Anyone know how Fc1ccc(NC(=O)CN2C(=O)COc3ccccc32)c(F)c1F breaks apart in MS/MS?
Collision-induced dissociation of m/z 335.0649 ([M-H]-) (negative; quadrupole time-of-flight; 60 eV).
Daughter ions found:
77.040; 4 <C6H5->
86.004; 13 <C6N->
93.035; 29 <C6H5O->
106.010; 19 <C6HFN->
113.998; 4
118.030; 75 <C7H4NO->
120.046; 100 <C7H6NO->
126.016; 4 <C6H2F2N->
134.005; 9 <C7HFNO->
146.023; 19 <C6H3F3N->
148.041; 32 <C8H6NO2->
154.011; 46 <C7H2F2NO->
Collision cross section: 170.2
